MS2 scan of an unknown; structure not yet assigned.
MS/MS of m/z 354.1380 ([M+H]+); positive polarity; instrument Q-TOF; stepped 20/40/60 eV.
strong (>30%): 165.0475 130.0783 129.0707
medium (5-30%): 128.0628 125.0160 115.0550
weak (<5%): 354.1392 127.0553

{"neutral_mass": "353.1295", "formula": "C20H20ClN3O", "smiles": "c1cc(C)c2nc(CNC(c3ccc(Cl)cc3)C3CC3)cc(=O)n2c1"}
